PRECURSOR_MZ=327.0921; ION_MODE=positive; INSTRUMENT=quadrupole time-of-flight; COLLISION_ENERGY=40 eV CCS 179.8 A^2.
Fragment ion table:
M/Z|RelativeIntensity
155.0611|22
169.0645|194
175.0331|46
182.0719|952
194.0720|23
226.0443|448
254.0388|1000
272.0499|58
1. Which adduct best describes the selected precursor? [M+H]+
2. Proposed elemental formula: C16H14N4O2S
3. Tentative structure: O=C(c1csc(-c2cnn(-c3ccccc3)c2)n1)N1CC(O)C1
